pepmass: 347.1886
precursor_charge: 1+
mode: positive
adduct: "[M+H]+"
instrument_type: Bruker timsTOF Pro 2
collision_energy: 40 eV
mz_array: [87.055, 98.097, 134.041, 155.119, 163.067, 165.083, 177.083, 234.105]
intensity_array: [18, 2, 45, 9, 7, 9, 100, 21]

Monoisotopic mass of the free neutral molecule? 346.1805
Composition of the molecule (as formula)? C18H23FN4O2
Note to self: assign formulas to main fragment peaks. 234.105 C12H13FN3O+; 177.083 C10H10FN2+; 134.041 C8H5FN+
Which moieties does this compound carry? amide, tertiary amine, nitrile, benzene ring, aryl fluoride
In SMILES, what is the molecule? CN(Cc1cc(C#N)ccc1F)C(=O)CN(CC(N)=O)C1CCCC1
Record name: 2-[(carbamoylmethyl)(cyclopentyl)amino]-N-[(5-cyano-2-fluorophenyl)methyl]-N-methylacetamide
